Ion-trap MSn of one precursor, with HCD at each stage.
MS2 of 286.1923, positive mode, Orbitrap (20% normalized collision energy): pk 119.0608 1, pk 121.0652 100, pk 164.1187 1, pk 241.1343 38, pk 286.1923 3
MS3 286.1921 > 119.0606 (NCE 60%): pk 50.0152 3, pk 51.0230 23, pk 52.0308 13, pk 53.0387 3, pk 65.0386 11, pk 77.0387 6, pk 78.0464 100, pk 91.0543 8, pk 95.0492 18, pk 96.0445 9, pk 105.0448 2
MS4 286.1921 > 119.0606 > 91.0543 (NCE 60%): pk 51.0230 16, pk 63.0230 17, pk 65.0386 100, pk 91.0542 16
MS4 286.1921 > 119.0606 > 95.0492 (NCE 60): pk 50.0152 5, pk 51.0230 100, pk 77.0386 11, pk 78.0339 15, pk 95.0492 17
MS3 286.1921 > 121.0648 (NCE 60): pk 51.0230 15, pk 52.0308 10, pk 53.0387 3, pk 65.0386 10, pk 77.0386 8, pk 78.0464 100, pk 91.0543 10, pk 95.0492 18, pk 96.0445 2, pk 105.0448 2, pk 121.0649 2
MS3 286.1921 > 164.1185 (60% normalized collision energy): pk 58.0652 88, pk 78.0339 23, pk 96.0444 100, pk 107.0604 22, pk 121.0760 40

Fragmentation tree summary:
C17H24N3O+ -(C10H17NO)-> C7H7N2+ -(N2)-> C7H7+
C17H24N3O+ -(C9H15N3)-> C8H9O+
C17H24N3O+ -(C8H10O)-> C9H14N3+
Name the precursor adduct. [M+H]+
What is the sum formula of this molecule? C17H23N3O
Chemical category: Benzenoids > Benzene and substituted derivatives > Benzylamines
Report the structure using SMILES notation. COc1ccc(CN(CCN(C)C)c2ccccn2)cc1
Compound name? Mepyramine
